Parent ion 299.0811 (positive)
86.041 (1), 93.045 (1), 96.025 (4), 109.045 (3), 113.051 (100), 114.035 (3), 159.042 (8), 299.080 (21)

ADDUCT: [M+H]+
FORMULA: C14H10F4N2O
SMILES: O=C(Cc1cccc(C(F)(F)F)c1)Nc1ccncc1F
INSTRUMENT: Bruker timsTOF Pro 2
COLLISION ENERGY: 20/40/60 eV combined
CCS: 166.0
